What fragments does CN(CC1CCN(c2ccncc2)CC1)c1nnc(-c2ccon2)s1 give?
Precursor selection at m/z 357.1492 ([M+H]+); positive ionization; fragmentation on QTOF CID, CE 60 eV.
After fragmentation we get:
79.043: 24%
107.061: 100%
121.077: 19%
133.078: 34%
147.093: 30%
161.108: 22%
175.124: 66%
CCS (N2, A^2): 175.5
